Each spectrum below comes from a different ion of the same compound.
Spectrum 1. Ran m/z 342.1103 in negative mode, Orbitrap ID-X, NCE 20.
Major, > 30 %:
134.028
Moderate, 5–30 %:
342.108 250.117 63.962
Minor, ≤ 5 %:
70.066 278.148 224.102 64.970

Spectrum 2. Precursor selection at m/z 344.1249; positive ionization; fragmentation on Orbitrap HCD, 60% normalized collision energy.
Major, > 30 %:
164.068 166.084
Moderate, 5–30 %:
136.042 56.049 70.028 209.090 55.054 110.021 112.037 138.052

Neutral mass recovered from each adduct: 343.1176 from 342.1103 as [M-H]-; 343.1176 from 344.1249 as [M+H]+.
Question: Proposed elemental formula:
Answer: C12H20F3N3O3S
Question: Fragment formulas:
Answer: from the [M+H]+ precursor, 166.084 C7H11F3N+; 164.068 C7H9F3N+; 136.042 C4H10NO2S+; 70.028 C3H4NO+; 56.049 C3H6N+
Question: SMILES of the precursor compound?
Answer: O=C(NCC1CCN(CC(F)(F)F)C1)N1CCS(=O)(=O)CC1
